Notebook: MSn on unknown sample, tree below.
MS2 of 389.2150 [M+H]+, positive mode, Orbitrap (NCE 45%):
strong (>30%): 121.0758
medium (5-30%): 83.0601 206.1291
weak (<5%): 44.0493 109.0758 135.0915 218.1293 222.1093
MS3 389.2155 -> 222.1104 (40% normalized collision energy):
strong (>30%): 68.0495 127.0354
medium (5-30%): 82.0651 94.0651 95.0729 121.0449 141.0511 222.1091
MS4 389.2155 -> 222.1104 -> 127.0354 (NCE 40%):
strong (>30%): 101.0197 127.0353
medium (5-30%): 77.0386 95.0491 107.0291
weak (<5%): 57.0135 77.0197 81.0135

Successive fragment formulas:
C21H27F2N4O+ -(C8H13N3O)-> C13H14F2N+ -(C6H9N)-> C7H5F2+
formula	C21H26F2N4O
smiles	C(CCc1c(F)cccc1F)N1CC(NC(=O)C2CC2)C(c2nccn2C)C1
